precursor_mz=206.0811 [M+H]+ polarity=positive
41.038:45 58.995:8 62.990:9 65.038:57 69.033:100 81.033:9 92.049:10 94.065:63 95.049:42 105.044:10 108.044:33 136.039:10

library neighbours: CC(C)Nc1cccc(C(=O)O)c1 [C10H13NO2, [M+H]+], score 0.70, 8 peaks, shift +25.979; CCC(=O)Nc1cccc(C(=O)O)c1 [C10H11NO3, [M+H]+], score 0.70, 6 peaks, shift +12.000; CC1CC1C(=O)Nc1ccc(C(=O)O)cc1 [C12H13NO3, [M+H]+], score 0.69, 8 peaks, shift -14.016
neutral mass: 205.0739
candidate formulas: C11H11NO3 (-0.3 ppm), C9H13F2NS (+0.7 ppm), C6H12ClN5O (+3.8 ppm), C5H12N5O2P (+4.7 ppm)
formula: C11H11NO3
fragments: 108.044 C6H6NO+, 95.049 C6H7O+, 94.065 C6H8N+, 69.033 C4H5O+, 41.038 C3H5+
groups: carboxylic acid, amide, benzene ring
smiles: c1cc(NC(=O)C2CC2)ccc1C(=O)O
instrument: Orbitrap ID-X
collision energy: NCE 60
